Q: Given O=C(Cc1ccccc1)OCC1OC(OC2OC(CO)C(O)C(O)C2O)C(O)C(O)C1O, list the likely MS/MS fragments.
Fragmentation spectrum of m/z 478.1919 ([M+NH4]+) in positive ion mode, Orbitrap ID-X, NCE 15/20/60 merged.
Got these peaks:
281.103:100[C14H17O6+] 263.092:15[C14H15O5+] 245.081:3[C14H13O4+] 145.050:20[C6H9O4+] 137.060:20[C8H9O2+] 127.039:14[C6H7O3+] 109.028:5[C6H5O2+] 99.044:2[C5H7O2+] 97.028:6[C5H5O2+] 91.054:80[C7H7+] 85.028:15[C4H5O2+] 81.033:9[C5H5O+] 69.033:11[C4H5O+] 53.039:2[C4H5+]
